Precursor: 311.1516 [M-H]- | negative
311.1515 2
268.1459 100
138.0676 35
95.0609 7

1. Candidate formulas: C17H20N4O2 (+0.8 ppm), C12H20F4N4O (+5.0 ppm), C16H25ClN2O2 (-5.1 ppm), C13H26ClFN2O3 (-8.7 ppm), C17H25FO2S (+9.4 ppm); 31 CHNOPSFCl formulas within 10 ppm
2. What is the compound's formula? C17H20N4O2
3. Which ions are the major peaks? 268.1459 C16H18N3O-, 138.0676 C6H8N3O-, 95.0609 C5H7N2-
4. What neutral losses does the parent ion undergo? CHNO (isocyanic acid) to 268.1459
5. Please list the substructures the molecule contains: amide; benzene ring; pyrrolidine; pyrazole
6. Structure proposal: CCc1cc(C(=O)N2CCC(C(N)=O)(c3ccccc3)C2)[nH]n1
7. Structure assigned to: 1-(3-ethyl-1H-pyrazole-5-carbonyl)-3-phenylpyrrolidine-3-carboxamide
8. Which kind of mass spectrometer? Bruker timsTOF Pro 2
9. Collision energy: stepped 20/40/60 eV
10. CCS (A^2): 179.0
